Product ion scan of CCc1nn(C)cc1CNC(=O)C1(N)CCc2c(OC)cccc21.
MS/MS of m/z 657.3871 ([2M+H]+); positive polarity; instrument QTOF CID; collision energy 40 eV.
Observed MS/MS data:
big peaks (over 30%): m/z 138.103 [C7H12N3+] / 255.151 / 312.172 [C18H22N3O2+] / 329.198 [C18H25N4O2+]
mid-size peaks (5 to 30%): m/z 111.093 [C6H11N2+] / 123.092 [C7H11N2+]
small peaks (up to 5%): m/z 147.080 [C10H11O+]
Collision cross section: 255.3
